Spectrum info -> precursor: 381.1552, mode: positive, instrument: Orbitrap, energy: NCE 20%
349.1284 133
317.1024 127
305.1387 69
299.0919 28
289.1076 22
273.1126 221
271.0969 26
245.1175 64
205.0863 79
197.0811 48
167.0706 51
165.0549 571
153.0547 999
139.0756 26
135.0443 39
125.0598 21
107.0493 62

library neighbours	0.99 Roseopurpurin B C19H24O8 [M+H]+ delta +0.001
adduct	[M+H]+
neutral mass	380.1471
formula	C19H24O8
class	Benzoic acids and derivatives
smiles	COC(=O)c1c(C)cc(OC2=C(C)C(=O)C(O)C(C)(OC)C2O)c(C)c1O
